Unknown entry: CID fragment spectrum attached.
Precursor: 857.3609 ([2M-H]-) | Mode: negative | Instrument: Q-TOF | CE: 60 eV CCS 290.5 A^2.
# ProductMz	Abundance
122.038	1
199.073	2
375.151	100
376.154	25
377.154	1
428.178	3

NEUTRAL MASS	429.1835
PRECURSOR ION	C42H53N10O6S2-
FORMULA	C21H27N5O3S
RDBE	11
GROUPS	amide, nitrile, sulfonamide, benzene ring, pyrazole
NAME	N-[1-(2-cyanoethyl)-3-methyl-1H-pyrazol-5-yl]-4-[cyclohexyl(methyl)sulfamoyl]benzamide
SMILES	Cc1cc(NC(=O)c2ccc(S(=O)(=O)N(C)C3CCCCC3)cc2)n(CCC#N)n1
